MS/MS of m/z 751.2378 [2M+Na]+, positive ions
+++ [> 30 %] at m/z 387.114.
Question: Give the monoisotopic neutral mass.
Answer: 364.1235
Question: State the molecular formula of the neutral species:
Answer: C18H18F2N2O4
Question: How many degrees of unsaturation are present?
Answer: 10
Question: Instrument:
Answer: Bruker timsTOF Pro 2
Question: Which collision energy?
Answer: 40 eV
Question: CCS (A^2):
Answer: 244.9
